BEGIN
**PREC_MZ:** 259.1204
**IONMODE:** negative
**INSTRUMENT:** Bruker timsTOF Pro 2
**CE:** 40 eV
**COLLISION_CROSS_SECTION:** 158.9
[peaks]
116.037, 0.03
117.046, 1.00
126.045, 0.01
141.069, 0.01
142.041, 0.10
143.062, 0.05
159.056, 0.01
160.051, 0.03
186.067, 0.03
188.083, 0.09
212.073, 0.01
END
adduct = [M-H]-
formula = C13H16N4O2
smiles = CCNC(=O)C(C)NC(=O)c1cccc2cn[nH]c12
